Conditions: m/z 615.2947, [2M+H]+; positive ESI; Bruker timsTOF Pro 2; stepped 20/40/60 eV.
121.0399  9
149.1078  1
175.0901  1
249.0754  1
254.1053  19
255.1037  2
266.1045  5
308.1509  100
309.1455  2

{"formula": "C17H17N5O", "precursor_ion": "C34H35N10O2+", "smiles": "c1c(NC(=O)c2ccc(NCC3CC3)nc2)ccc2nc[nH]c12"}
